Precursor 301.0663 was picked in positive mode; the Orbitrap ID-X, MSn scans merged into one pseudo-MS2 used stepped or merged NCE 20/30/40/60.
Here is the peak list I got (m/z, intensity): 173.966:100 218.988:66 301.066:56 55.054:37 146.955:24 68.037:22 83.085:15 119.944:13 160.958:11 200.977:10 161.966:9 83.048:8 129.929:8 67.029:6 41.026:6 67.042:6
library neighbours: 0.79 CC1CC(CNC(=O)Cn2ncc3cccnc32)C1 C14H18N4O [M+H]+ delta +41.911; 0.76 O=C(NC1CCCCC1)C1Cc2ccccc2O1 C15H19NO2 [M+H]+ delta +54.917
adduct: [M+H]+
formula: C11H17BrN4O
smiles: Nc1nn(CC(=O)NC2CCCCC2)cc1Br
